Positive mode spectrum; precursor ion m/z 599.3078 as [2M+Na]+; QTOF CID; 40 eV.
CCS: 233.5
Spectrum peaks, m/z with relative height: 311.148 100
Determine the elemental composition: C15H20N4O2
Elemental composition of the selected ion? C30H40N8NaO4+
Assign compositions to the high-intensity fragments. 311.148 C15H20N4NaO2+
